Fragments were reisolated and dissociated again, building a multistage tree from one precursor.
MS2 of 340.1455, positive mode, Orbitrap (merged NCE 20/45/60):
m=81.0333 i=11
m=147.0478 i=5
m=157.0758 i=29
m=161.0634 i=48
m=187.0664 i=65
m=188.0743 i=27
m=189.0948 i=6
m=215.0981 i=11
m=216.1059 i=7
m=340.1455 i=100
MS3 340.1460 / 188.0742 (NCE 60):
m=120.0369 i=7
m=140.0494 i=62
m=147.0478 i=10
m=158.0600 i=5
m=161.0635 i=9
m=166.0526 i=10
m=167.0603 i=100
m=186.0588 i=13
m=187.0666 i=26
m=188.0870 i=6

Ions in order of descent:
C19H19FN3O2+, minus C8H10NO2 gives C11H9FN2+
{"adduct": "[M+H]+", "formula": "C19H18FN3O2", "smiles": "O=C(NCc1ccco1)C1CCCN1c1ccnc2c(F)cccc12", "name": "1-(8-fluoroquinolin-4-yl)-N-[(furan-2-yl)methyl]pyrrolidine-2-carboxamide"}
